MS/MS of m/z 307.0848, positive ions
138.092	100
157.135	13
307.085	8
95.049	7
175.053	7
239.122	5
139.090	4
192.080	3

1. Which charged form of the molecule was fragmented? [M+H-H2O]+
2. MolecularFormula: C15H17ClN2O4
3. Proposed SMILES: O=C(CCn1c(=O)oc2cc(Cl)ccc21)N(CCO)C1CC1
4. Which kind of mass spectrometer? Bruker timsTOF Pro 2
5. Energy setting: 20/40/60 eV combined
6. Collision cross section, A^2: 167.4
